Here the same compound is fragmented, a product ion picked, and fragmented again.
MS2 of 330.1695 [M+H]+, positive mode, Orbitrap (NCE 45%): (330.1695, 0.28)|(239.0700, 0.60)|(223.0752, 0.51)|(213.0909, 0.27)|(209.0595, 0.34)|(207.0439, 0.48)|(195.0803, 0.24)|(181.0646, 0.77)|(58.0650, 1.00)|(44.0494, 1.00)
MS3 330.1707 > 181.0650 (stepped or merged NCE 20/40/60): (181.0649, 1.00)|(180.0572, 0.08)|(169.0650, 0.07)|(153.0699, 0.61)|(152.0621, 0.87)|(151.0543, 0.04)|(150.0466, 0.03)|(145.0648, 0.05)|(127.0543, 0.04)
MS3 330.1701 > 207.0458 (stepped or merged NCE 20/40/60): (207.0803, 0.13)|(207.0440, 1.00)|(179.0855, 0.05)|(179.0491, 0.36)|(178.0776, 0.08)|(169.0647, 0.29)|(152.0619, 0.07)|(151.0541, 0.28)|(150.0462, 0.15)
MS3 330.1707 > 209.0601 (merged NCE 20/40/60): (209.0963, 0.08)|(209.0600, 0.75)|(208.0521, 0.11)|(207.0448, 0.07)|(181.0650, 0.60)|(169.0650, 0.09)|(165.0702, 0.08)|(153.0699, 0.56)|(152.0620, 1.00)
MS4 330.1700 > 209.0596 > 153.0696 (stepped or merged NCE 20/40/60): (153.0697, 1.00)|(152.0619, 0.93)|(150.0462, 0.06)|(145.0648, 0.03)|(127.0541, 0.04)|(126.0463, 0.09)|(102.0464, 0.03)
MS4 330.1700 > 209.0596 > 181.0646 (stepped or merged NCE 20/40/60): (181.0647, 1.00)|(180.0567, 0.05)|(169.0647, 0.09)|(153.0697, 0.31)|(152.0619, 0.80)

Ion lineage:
C19H24NO4+ -(C6H15NO3)-> C13H9O+
C19H24NO4+ -(C5H15NO2)-> C14H9O2+ -(C2O2)-> C12H9+
C19H24NO4+ -(C5H15NO2)-> C14H9O2+ -(CO)-> C13H9O+
Give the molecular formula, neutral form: C19H23NO4
Structure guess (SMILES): COC1=CC2C3Cc4ccc(OC)c(O)c4C2(CCN3C)CC1=O
So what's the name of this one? Sinomenine
